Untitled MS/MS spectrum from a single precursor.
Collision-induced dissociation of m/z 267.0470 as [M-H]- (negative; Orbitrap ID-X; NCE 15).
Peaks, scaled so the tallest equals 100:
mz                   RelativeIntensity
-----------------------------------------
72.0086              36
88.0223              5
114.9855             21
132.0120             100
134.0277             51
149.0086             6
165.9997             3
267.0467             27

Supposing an [M-H]- ion, M works out to 267.0470 + 1.0073 = 268.0543 Da.
With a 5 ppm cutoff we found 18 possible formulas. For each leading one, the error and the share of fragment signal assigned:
C8H16N2O4S2 -3.3 ppm, 97%
C6H7F3N6O3 +4.1 ppm, 87%
C6H10F2N6O2S -4.2 ppm, 97%
Rather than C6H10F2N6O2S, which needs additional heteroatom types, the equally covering C8H16N2O4S2 is selected (-3.3 ppm, RDBE 2).
Assigned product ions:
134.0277 C4H8NO2S-, loss of C4H7NO2S
132.0120 C4H6NO2S-, loss of C4H9NO2S
114.9855 C4H3O2S-, loss of C4H12N2O2S
88.0223 C3H6NS-, loss of C5H9NO4S
72.0086 C2H2NO2-, loss of C6H13NO2S2
Predicted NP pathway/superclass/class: Amino acids and Peptides / Small peptides
These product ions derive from NC(CCSSCCC(N)C(=O)O)C(=O)O, molecular formula C8H16N2O4S2.
